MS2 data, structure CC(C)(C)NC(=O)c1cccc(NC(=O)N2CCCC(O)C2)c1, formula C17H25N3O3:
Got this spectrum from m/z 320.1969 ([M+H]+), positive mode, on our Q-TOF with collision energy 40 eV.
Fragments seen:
s, >30%: 84.0812 [C5H10N+] 146.0244 [C8H4NO2+]
m, 5-30%: 102.0918 [C5H12NO+] 247.1081 [C13H15N2O3+]
w, <5%: 118.0289 [C7H4NO+] 120.0450 [C7H6NO+] 163.0508 [C8H7N2O2+]
CCS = 185.9
